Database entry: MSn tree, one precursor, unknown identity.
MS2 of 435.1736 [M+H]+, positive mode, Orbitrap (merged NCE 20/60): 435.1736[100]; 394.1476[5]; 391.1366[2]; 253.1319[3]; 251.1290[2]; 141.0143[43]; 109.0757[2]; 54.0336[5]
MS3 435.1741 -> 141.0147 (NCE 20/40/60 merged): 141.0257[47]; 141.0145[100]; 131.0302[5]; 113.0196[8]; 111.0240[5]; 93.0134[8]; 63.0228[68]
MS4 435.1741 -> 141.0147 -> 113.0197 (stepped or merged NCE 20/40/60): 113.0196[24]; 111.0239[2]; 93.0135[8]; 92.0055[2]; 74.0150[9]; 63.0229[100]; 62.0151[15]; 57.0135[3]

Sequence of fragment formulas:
C23H21F2N6O+ -(C16H18N6)-> C7H3F2O+ -(CO)-> C6H3F2+
1. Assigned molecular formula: C23H20F2N6O
2. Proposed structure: Cc1nn(-c2ccc(Nc3ccc(NC(=O)c4c(F)cccc4F)cc3)nn2)c(C)c1C
